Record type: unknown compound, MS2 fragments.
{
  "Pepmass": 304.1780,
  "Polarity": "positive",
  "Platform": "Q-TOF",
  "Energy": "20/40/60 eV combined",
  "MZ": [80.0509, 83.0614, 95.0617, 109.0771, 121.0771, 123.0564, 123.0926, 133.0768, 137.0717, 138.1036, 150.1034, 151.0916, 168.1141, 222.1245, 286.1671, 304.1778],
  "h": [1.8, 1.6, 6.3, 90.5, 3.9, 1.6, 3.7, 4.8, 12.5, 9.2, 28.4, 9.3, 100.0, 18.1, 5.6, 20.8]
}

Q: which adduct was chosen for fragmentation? [M+H]+. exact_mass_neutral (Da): 303.1695. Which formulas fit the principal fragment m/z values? 222.1245 C11H16N3O2+, 168.1141 C8H14N3O+, 150.1034 C8H12N3+, 137.0717 C7H9N2O+, 109.0771 C6H9N2+. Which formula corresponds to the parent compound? C15H21N5O2. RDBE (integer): 8. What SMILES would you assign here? Cc1n[nH]c(C)c1CC(=O)NC1CCOC1c1cnn(C)c1. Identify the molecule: 2-(3,5-dimethyl-1H-pyrazol-4-yl)-N-[(2R,3S)-2-(1-methyl-1H-pyrazol-4-yl)oxolan-3-yl]acetamide.
